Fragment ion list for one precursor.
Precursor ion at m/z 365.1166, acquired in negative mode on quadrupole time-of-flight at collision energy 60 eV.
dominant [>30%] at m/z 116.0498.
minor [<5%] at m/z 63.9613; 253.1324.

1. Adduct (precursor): [M+HCOO]-
2. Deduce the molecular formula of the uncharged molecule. C16H20N2O3S
3. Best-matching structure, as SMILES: O=C(NCCC1CCS(=O)(=O)CC1)c1cc2ccccc2[nH]1
4. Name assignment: N-[2-(1,1-dioxo-1lambda6-thian-4-yl)ethyl]-1H-indole-2-carboxamide
